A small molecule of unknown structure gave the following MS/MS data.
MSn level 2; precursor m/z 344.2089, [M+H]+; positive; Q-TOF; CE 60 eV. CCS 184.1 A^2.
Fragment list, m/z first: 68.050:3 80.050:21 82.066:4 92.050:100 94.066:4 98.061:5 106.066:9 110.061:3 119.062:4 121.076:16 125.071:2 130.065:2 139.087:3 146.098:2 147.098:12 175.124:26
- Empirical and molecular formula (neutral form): C18H25N5O2
- Which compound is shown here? 3-[(3,5-dimethyl-1,2-oxazol-4-yl)methyl]-1-{1-[(pyridin-4-yl)methyl]piperidin-4-yl}urea
- Molecular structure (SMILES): C(=O)(NCc1c(C)noc1C)NC1CCN(Cc2ccncc2)CC1
